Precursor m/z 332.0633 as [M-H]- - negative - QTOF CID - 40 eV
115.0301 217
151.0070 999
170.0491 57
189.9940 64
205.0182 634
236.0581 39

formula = C16H16ClN3OS
fragments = 236.0581 C11H11ClN3O-; 205.0182 C10H6ClN2O-; 189.9940 C9H3ClN2O-; 151.0070 C7H4ClN2-; 115.0301 C7H3N2-
smiles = CC(C(=O)Nc1ccc(C#N)c(Cl)c1)N(C)Cc1cccs1
name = N-(3-chloro-4-cyanophenyl)-2-{methyl[(thiophen-2-yl)methyl]amino}propanamide
